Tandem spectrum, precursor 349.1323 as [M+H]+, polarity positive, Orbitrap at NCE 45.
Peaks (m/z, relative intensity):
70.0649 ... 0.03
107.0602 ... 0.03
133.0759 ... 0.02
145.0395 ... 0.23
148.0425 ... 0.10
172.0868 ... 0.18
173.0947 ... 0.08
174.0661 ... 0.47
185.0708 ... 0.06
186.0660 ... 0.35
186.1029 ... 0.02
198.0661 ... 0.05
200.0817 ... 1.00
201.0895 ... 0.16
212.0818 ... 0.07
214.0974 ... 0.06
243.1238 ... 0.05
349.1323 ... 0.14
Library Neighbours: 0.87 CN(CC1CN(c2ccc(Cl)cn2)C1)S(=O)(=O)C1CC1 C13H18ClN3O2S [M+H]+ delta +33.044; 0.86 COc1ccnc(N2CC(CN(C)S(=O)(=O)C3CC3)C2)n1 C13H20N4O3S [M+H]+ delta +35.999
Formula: C16H20N4O3S
Fragments: 200.0817 C11H10N3O+, 186.0660 C10H8N3O+, 174.0661 C9H8N3O+
Smiles: c12ccccn1c(=O)cc(N1CC(CN(C)S(=O)(=O)C3CC3)C1)n2
